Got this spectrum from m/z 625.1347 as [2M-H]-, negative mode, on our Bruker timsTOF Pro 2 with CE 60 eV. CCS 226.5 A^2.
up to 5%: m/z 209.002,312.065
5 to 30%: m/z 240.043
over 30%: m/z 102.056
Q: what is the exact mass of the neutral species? 313.0717. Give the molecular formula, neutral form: C14H16ClNO5. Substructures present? carboxylic acid, amide, benzene ring, aryl chloride. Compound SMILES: CCN(CC(=O)O)C(=O)Cc1cc(Cl)c2c(c1)OCCO2.
